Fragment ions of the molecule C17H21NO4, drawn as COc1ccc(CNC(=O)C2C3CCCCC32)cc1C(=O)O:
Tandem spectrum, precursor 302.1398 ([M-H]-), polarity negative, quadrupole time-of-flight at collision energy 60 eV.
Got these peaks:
228.1395  0.06 "C15H18NO-";
138.0920  1.00 "C8H12NO-";
119.0496  0.23 "C8H7O-"
